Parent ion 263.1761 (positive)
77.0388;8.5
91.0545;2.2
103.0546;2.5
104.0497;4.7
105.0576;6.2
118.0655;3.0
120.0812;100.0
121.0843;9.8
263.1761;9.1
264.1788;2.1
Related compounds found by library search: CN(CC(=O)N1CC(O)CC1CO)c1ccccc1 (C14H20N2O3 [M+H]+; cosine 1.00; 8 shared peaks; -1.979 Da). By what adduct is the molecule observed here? [M+H]+. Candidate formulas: C8H22N8S (0.0 ppm), C15H22N2O2 (+2.7 ppm), C14H27ClO2 (-4.3 ppm), C8H19FN8O (+8.5 ppm); 7 CHNOPSFCl formulas within 10 ppm. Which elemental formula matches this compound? C15H22N2O2. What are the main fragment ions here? 120.0812 C8H10N+; 118.0655 C8H8N+; 105.0576 C7H7N+; 104.0497 C7H6N+; 77.0388 C6H5+. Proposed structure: CN(CC(=O)NC1CCC(O)CC1)c1ccccc1. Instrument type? Bruker timsTOF Pro 2. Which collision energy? 20/40/60 eV combined. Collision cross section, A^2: 169.2.
